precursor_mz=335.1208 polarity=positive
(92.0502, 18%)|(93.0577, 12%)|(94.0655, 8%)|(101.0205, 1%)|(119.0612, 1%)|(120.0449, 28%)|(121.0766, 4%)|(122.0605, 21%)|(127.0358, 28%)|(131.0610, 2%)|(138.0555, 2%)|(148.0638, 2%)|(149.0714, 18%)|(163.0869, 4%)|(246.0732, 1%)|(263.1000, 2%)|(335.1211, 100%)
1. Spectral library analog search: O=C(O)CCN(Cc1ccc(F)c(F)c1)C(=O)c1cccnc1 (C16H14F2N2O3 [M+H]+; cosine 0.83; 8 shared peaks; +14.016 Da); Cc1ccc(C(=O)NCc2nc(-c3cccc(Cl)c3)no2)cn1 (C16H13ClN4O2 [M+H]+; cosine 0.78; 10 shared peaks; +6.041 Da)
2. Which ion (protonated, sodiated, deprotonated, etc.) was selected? [M+H]+
3. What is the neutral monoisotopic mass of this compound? 334.1129
4. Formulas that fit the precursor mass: C17H16F2N2O3 (+1.9 ppm), C9H20F2N4O5S (+3.8 ppm), C12H25ClFO5P (+6.9 ppm), C14H20F2N2O3S (-8.2 ppm); 75 CHNOPSFCl formulas within 10 ppm
5. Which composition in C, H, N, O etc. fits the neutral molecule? C17H16F2N2O3
6. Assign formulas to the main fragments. 149.0714 C8H9N2O+; 127.0358 C7H5F2+; 122.0605 C7H8NO+; 120.0449 C7H6NO+; 93.0577 C6H7N+
7. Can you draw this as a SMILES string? Cc1ccc(C(=O)N(CCC(=O)O)Cc2ccc(F)c(F)c2)cn1
8. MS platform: Bruker timsTOF Pro 2
9. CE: stepped 20/40/60 eV
10. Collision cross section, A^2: 178.6
